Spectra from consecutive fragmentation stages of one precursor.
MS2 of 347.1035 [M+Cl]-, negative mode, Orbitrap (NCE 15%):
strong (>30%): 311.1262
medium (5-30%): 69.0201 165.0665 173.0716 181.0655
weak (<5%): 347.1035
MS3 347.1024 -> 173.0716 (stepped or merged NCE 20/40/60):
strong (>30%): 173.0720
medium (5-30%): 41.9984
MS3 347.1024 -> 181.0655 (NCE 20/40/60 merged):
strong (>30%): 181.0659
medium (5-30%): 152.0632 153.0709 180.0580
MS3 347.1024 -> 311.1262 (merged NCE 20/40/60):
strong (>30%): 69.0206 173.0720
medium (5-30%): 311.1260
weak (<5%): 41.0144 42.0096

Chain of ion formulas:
C15H16ClN6O2- -(C5H7ClN4O)-> C10H9N2O-
C15H16ClN6O2- -(ClH)-> C15H15N6O2-
Molecular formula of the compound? C15H16N6O2
Best-matching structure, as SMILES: Cc1cc(=O)[nH]c2cc(NC(=O)CCCn3cnnn3)ccc12
